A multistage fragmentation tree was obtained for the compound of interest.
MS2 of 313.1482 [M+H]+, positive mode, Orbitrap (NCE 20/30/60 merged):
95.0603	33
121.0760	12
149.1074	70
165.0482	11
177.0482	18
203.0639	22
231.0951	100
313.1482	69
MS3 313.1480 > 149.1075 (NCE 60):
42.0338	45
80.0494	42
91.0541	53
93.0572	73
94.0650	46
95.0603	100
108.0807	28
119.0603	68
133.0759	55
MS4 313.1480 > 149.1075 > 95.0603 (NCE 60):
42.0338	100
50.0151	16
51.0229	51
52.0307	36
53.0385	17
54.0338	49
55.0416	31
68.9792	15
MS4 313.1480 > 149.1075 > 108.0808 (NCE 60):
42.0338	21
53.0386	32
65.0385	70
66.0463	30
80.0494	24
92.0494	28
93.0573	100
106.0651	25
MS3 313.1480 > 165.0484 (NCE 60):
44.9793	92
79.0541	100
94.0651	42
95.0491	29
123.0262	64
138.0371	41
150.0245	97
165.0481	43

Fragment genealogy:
C17H21N4S+ -(C8H8N2S)-> C9H13N2+ -(C4H6)-> C5H7N2+
C17H21N4S+ -(C8H8N2S)-> C9H13N2+ -(C2H3N)-> C7H10N+
C17H21N4S+ -(C9H12N2)-> C8H9N2S+
- Identify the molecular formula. C17H20N4S
- Putative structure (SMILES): Cc1cccc2sc(N3CCCCC3c3cnn(C)c3)nc12
